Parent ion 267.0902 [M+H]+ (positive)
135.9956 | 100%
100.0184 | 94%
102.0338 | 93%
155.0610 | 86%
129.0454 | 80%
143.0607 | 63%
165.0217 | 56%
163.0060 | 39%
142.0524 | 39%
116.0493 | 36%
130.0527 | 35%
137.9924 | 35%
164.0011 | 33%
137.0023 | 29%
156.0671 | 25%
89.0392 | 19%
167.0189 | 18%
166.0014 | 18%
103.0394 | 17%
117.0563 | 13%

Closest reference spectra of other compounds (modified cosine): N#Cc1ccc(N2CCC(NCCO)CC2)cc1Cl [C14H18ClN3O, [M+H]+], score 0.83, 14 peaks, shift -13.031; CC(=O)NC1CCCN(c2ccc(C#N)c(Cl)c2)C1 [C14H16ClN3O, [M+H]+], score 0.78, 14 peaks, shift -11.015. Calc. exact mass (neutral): 266.0822. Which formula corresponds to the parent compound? C13H15ClN2O2. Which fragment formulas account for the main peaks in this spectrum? 135.9956 C7H3ClN+, 102.0338 C7H4N+, 100.0184 C7H2N+. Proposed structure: COCC1CN(c2ccc(C#N)c(Cl)c2)CCO1. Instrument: Bruker timsTOF Pro 2. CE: 60 eV. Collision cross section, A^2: 160.7.
